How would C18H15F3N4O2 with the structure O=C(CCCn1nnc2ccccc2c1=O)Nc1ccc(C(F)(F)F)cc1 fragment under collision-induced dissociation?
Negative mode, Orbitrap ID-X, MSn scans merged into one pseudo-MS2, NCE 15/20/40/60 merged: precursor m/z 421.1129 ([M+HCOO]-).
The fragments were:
strong (>30%): 90.0348 [C6H4N-] 118.0297 [C7H4NO-] 146.0357 [C7H4N3O-]
medium (5-30%): 41.9983 [CNO-] 50.0035 [C3N-] 375.1071 [C18H14F3N4O2-]
weak (<5%): 64.0192 [C4H2N-]
